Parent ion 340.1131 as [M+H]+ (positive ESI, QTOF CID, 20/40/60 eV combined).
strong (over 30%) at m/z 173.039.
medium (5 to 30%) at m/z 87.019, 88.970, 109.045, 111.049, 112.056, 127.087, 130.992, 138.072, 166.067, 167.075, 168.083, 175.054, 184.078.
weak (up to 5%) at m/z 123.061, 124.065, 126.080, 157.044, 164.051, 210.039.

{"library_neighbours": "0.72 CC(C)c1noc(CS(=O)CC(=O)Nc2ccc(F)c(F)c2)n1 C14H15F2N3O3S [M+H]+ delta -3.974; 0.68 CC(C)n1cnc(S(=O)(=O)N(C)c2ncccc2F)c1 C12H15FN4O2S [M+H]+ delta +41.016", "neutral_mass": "339.1053", "candidate_formulas": "C15H16ClF2N5 (-1.2 ppm), C15H18FN3O3S (+1.6 ppm), C17H16F3NO3 (-7.1 ppm), C11H22Cl2F3N3O (-10.0 ppm); 75 CHNOPSFCl formulas within 10 ppm", "formula": "C15H18FN3O3S", "diagnostic_ions": "109.045 = fluorobenzyl", "smiles": "CC(C)c1noc(CS(=O)C(C)C(=O)Nc2cccc(F)c2)n1"}
